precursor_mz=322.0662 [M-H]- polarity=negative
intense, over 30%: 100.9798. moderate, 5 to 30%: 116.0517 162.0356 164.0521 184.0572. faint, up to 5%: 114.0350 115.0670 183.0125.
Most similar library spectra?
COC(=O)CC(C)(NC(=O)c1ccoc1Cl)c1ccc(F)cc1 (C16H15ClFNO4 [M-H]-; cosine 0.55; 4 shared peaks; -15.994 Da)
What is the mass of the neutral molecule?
323.0724
Q: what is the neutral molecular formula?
C16H15ClFNO3
Major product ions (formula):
184.0572 C12H7FN-, 164.0521 C9H7FNO-, 162.0356 C9H5FNO-, 100.9798 C4H2ClO-
Best-matching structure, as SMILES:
c1(Cl)occc1C(=O)NC1(c2cccc(F)c2)CCOCC1
MS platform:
Bruker timsTOF Pro 2
Which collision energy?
60 eV
CCS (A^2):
169.8
